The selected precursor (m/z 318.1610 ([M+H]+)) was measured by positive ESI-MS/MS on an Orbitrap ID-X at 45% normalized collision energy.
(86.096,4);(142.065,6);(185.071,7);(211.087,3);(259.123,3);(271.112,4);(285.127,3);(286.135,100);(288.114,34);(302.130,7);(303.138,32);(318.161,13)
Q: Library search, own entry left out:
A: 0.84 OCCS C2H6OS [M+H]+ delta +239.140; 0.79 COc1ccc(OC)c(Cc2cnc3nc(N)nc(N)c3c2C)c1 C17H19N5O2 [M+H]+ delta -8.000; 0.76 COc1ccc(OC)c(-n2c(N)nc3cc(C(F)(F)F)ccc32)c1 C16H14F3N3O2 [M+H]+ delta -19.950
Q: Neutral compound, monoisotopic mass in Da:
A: 317.1528
Q: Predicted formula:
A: C20H19N3O
Q: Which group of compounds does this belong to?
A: Pyrroles / Substituted pyrroles
Q: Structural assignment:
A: COc1cc(=C2C=c3ccccc3=N2)[nH]c1=Cc1[nH]c(C)cc1C
Q: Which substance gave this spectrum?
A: Obatoclax
